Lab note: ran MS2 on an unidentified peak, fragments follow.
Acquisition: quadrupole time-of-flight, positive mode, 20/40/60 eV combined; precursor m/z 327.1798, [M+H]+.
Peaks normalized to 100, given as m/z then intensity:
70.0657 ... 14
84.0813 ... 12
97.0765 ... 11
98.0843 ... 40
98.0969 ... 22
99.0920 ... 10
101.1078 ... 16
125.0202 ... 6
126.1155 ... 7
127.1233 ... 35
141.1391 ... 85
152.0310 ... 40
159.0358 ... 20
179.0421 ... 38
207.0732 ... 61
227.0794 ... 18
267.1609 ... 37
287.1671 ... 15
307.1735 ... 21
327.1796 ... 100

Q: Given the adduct [M+H]+, what is the neutral mass? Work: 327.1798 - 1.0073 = 326.1725 Da.
The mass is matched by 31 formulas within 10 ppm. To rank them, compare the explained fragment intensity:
C11H27N4O5P +1.9 ppm, 88%
C11H27FN6S2 +0.8 ppm, 86%
C16H21F3N4 +2.1 ppm, 86%
C10H23FN6O5 +3.5 ppm, 85%
Equal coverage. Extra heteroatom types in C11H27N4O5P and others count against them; C16H21F3N4 stands (+2.1 ppm, RDBE 7).
My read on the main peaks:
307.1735 C16H21F2N4+, loss of hydrogen fluoride (FH)
267.1609 C16H19N4+, loss of F3H3
207.0732 C11H9F2N2+, loss of C5H13FN2
179.0421 C9H5F2N2+, loss of C7H17FN2
152.0310 C8H4F2N+, loss of C8H18FN3
141.1391 C8H17N2+, loss of C8H5F3N2
127.1233 C7H15N2+, loss of C9H7F3N2
98.0969 C6H12N+, loss of C10H10F3N3
98.0843 C5H10N2+, loss of C11H12F3N2
Final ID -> CC(CNc1cc(C#N)ccc1C(F)(F)F)N1CCN(C)CC1 | C16H21F3N4
